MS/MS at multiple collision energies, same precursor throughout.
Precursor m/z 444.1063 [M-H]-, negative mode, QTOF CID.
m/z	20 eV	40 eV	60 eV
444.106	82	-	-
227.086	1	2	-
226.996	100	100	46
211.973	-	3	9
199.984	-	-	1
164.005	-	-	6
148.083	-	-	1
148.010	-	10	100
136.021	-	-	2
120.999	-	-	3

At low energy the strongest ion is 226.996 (C8H7N2O2S2-), but at high energy 148.010 (C7H4N2S-) outgrows it.
fragments: 226.996 C8H7N2O2S2-, 148.010 C7H4N2S-
formula: C21H23N3O4S2
smiles: Cc1cccc(C(=O)NC(C(=O)Nc2nc3ccc(S(C)(=O)=O)cc3s2)C(C)C)c1
